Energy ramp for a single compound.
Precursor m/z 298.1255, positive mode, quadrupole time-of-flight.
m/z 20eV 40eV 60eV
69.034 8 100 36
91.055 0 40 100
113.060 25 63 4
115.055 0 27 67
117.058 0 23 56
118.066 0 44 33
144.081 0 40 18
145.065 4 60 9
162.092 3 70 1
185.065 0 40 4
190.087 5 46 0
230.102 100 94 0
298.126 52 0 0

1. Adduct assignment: [M+H]+
2. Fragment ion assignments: 230.102 C11H14F2NO2+; 190.087 C11H12NO2+; 185.065 C9H9F2NO+; 162.092 C10H12NO+; 145.065 C10H9O+; 144.081 C10H10N+; 118.066 C8H8N+; 117.058 C8H7N+
3. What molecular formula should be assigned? C15H17F2NO3
4. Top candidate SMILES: O=C(C1CC1)N1CCOC(c2cccc(OC(F)F)c2)C1
